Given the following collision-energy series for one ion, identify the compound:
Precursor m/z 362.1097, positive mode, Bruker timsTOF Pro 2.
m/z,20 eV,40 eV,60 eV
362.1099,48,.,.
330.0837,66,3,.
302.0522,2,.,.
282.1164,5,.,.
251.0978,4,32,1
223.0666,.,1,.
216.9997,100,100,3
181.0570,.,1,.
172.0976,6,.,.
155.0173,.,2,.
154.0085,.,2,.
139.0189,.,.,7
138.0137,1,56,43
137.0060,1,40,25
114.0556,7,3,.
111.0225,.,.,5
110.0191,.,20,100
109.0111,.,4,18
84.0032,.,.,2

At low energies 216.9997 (C8H9O3S2+) dominates the spectrum; 110.0191 (C6H6S+) does so at high energies.
How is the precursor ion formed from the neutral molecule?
[M+H]+
Interpreted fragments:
330.0837 C14H20NO4S2+; 216.9997 C8H9O3S2+; 138.0137 C7H6OS+; 137.0060 C7H5OS+; 110.0191 C6H6S+; 109.0111 C6H5S+
Determine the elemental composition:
C15H23NO5S2
Top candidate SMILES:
COCCC1COCCN1C(=O)c1cc(CS(C)(=O)=O)c(C)s1
